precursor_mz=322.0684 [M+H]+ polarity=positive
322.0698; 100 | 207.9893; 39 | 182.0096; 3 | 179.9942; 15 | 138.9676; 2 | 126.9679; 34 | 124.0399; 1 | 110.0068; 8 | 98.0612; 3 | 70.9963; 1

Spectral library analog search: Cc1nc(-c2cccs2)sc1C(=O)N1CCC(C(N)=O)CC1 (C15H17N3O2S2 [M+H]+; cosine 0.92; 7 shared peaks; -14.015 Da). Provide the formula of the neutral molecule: C14H15N3O2S2. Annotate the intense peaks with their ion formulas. 207.9893 C9H6NOS2+, 182.0096 C8H8NS2+, 179.9942 C8H6NS2+, 110.0068 C5H4NS+. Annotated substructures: amide; pyrrolidine; thiophene; thiazole. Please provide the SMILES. Cc1nc(-c2cccs2)sc1C(=O)N1CCC(C(N)=O)C1. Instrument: Bruker timsTOF Pro 2. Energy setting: stepped 20/40/60 eV. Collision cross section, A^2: 173.7.
